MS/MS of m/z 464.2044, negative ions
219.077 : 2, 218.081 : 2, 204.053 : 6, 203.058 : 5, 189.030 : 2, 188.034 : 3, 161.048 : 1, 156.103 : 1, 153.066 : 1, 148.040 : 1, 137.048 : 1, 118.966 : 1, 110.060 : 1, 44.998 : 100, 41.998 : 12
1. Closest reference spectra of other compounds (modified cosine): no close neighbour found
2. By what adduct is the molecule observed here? [M+HCOO]-
3. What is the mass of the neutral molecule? 419.2056
4. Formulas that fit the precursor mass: C21H29N3O6 (+1.3 ppm), C13H33N5O8S (+2.9 ppm), C14H32ClF2N7OS (+3.9 ppm), C20H24F3N7 (+4.0 ppm), C12H34N7O5PS (-4.2 ppm); 55 CHNOPSFCl formulas within 5 ppm
5. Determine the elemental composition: C21H29N3O6
6. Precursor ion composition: C22H30N3O8-
7. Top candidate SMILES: CCOC(=O)C1CCN(C(=O)NC2CC(=O)N(c3ccc(OC)c(OC)c3)C2)CC1
8. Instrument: Orbitrap ID-X
9. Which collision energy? NCE 60%
